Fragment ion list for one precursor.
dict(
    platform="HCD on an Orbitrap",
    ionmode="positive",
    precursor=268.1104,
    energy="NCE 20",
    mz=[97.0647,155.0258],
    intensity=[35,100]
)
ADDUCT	[M+H]+
FORMULA	C14H18ClNO2
SMILES	C1C(C(=O)NCc2ccc(OC)c(Cl)c2)C1(C)C
